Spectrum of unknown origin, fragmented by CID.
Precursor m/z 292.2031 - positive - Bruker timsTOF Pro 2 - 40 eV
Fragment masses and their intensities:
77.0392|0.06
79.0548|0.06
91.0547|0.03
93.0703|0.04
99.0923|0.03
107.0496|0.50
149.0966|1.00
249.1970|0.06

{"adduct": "[M+H]+", "precursor_ion": "C16H26N3O2+", "fragments": "149.0966 C10H13O+, 107.0496 C7H7O+, 79.0548 C6H7+", "diagnostic_ions": "91.0547 = benzyl/tropylium; 77.0392 = phenyl", "formula": "C16H25N3O2", "rdbe": "6", "groups": "tertiary amine, urea, benzene ring", "smiles": "CCCOc1cccc(CN2CCCN(C(N)=O)CC2)c1"}
